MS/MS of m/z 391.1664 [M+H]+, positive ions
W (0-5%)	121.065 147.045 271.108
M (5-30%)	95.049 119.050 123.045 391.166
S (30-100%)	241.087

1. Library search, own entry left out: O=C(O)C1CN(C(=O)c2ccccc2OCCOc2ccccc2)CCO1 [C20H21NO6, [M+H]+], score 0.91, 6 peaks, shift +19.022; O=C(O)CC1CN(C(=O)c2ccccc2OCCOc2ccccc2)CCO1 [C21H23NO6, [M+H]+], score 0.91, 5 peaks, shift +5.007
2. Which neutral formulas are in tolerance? C23H22N2O4 (+3.0 ppm), C16H24F6N2S (+6.9 ppm), C17H24F6O3 (-9.8 ppm); 122 CHNOPSFCl formulas within 10 ppm
3. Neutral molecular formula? C23H22N2O4
4. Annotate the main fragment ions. 241.087 C15H13O3+, 147.045 C9H7O2+, 123.045 C7H7O2+, 119.050 C8H7O+, 95.049 C6H7O+
5. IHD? 14
6. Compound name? N-(4-acetamidophenyl)-2-(2-phenoxyethoxy)benzamide
7. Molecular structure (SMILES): CC(=O)Nc1ccc(NC(=O)c2ccccc2OCCOc2ccccc2)cc1
8. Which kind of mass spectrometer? Bruker timsTOF Pro 2
9. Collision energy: 20 eV
10. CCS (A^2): 193.2
